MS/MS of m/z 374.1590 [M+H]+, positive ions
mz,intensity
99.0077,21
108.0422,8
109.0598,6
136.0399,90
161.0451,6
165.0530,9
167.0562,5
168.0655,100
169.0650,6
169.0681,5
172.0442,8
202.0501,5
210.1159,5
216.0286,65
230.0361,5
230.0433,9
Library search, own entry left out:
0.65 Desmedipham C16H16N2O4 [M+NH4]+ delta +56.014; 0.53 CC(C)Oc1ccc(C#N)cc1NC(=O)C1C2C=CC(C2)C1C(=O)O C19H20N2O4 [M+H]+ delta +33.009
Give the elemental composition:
C20H23NO6
Detected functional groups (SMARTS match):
carboxylic acid; ester; amide; methoxy; benzene ring
Best-matching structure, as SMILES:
COC(=O)c1ccc(OC(C)C)c(NC(=O)C2C3C=CC(C3)C2C(=O)O)c1
MS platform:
Bruker timsTOF Pro 2
Collision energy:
40 eV
Collision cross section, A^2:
191.7
